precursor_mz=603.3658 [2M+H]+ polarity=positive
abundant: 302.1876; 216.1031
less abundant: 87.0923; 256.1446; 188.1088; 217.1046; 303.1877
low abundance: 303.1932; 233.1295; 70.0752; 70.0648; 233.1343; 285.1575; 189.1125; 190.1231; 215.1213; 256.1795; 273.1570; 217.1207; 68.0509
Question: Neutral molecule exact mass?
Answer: 301.1790
Question: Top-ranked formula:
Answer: C17H23N3O2
Question: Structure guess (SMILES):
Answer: Cc1ccc(N2CCC(C(=O)N3CCC(N)C3)C2=O)cc1C
Question: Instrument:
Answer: Bruker timsTOF Pro 2
Question: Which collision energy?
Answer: 60 eV
Question: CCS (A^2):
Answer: 245.3
